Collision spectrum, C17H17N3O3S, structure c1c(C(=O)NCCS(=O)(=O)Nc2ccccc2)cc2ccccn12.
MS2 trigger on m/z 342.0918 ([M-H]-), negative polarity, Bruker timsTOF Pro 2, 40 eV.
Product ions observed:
major, above 30% of base peak: m/z 92.052 [C6H6N-]
moderate, 5-30%: m/z 170.028 [C7H8NO2S-],155.005 [C6H5NO2S-],91.043 [C6H5N-]
minor, below 5%: m/z 182.028 [C8H8NO2S-]
Ion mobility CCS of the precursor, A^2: 180.8
